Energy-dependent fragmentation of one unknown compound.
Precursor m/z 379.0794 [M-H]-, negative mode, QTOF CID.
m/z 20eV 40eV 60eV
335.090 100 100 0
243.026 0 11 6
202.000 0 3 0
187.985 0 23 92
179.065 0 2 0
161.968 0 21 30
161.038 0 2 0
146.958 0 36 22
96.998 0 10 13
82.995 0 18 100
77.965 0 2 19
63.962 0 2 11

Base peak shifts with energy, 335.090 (C16H19N2O2S2-) first, then 82.995 (C4H3S-) at the top of the ramp.
Q: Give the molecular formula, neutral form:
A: C17H20N2O4S2
Q: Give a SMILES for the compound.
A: O=C(O)C(c1ccccc1)N1CCC(NS(=O)(=O)c2cccs2)CC1
Q: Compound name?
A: 2-phenyl-2-[4-(thiophene-2-sulfonamido)piperidin-1-yl]acetic acid
